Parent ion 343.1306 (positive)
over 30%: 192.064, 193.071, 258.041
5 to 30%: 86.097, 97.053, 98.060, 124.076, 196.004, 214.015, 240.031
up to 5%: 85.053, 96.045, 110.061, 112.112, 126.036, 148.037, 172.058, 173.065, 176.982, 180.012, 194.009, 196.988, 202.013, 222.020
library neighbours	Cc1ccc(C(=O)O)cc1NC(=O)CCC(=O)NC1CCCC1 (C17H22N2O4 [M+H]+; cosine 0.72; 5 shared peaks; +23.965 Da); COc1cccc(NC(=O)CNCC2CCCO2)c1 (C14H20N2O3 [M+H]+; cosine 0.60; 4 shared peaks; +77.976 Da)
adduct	[M+H]+
candidate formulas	C11H15F5N6O (+1.7 ppm), C13H21F3N2O3S (+2.4 ppm), C13H24FO7P (-3.1 ppm), C15H20ClFN4O2 (-7.5 ppm), C18H21F3OS (-9.3 ppm); 75 CHNOPSFCl formulas within 10 ppm
formula	C13H21F3N2O3S
fragments	258.041 C8H11F3NO3S+, 192.064 C8H9F3NO+, 97.053 C5H7NO+
groups	amide; sulfone; tertiary amine; trifluoromethyl
smiles	C1(C(=O)NCCN(CC)C2CC2)CS(=O)(=O)CC1C(F)(F)F
name	N-{2-[cyclopropyl(ethyl)amino]ethyl}-1,1-dioxo-4-(trifluoromethyl)-1lambda6-thiolane-3-carboxamide
instrument	Bruker timsTOF Pro 2
collision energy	40 eV
ccs	169.9
